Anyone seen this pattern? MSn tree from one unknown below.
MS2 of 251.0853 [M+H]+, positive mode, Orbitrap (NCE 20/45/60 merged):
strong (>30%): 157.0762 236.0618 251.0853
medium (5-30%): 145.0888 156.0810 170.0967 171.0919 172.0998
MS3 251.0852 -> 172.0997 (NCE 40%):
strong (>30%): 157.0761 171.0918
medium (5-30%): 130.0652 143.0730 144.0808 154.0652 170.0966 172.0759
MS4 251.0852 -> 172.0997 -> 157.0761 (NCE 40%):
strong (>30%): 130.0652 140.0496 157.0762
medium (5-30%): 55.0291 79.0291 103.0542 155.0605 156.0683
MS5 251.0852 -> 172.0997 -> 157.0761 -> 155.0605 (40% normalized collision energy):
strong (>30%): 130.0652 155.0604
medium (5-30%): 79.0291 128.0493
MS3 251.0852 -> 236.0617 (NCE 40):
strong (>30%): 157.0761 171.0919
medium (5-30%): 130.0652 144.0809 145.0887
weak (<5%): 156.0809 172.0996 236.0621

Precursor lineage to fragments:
C12H15N2O2S+ -(CH3)-> C11H12N2O2S+
- Top-ranked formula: C12H14N2O2S
- Can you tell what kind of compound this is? Naphthalene sulfonic acids and derivatives
- Resolved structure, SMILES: CN(C)c1cccc2c(S(N)(=O)=O)cccc12
- What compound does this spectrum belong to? Dansylamide
